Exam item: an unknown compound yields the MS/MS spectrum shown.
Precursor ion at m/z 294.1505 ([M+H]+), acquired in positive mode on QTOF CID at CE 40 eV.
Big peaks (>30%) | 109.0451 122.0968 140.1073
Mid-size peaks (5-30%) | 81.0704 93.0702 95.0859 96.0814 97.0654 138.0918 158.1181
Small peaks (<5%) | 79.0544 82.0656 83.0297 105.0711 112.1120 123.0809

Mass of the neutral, [M+H]+ basis: 294.1505 - 1.0073 = 293.1432 Da
A 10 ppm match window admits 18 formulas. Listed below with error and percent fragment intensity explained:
C9H20FN7OS -0.6 ppm, 89%
C16H20FNO3 +1.7 ppm, 98%
C13H21F2NO4 -2.2 ppm, 68%
C10H21FN5O2P +5.2 ppm, 98%
C9H17F2N7O2 +7.0 ppm, 98%
C16H20FNO3 or C9H17F2N7O2? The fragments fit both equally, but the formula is C16H20FNO3 (+1.7 ppm, RDBE 7).
Peak-by-peak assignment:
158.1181 C8H16NO2+, loss of C8H5FO
140.1073 C8H14NO+, loss of C8H7FO2
122.0968 C8H12N+, loss of C8H9FO3
109.0451 C7H6F+, loss of C9H15NO3; fluorobenzyl
96.0814 C6H10N+, loss of C10H11FO3
95.0859 C7H11+, loss of C9H10FNO3
81.0704 C6H9+, loss of C10H12FNO3
Taken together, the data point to 3-{1-[2-(3-fluorophenyl)acetyl]piperidin-4-yl}propanoic acid (C16H20FNO3; O=C(O)CCC1CCN(C(=O)Cc2cccc(F)c2)CC1).
